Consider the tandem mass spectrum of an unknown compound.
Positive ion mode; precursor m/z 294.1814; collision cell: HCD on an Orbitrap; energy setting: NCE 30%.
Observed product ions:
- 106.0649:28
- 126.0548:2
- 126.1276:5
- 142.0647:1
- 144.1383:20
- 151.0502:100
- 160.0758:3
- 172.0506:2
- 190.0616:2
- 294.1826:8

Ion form [M+H]+; neutral M computed as 294.1814 - 1.0073 = 293.1741.
There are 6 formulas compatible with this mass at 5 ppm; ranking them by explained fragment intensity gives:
C15H23N3O3 +0.6 ppm, 97%
C8H23N9OS -1.7 ppm, 78%
C10H24ClN7O +3.5 ppm, 78%
C9H24N7O2P +4.1 ppm, 19%
Annotation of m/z 126.0548 as C6H8NO2+ requires C15H23N3O3; C8H23N9OS cannot supply it.
best_formula=C15H23N3O3 ppm_error=+0.6 rdbe=6
Fragment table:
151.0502 C7H7N2O2+, loss of C8H17NO
144.1383 C8H18NO+, loss of C7H6N2O2
126.1276 C8H16N+, loss of C7H8N2O3
106.0649 C7H8N+, loss of C8H16N2O3
Result: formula C15H23N3O3, SMILES C1CN(C(=O)Nc2ccnc(OC)c2)CC(C)(C)CC1O
